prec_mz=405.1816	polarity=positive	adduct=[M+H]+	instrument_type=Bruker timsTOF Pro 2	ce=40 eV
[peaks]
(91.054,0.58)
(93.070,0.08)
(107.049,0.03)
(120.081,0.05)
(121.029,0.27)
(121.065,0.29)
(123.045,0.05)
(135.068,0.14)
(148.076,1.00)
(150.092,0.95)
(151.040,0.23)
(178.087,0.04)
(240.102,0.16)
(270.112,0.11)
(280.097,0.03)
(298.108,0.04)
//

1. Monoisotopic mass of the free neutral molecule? 404.1736
2. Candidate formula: C24H24N2O4
3. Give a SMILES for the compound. COc1ccc(C)cc1NC(=O)COc1ccccc1C(=O)NCc1ccccc1
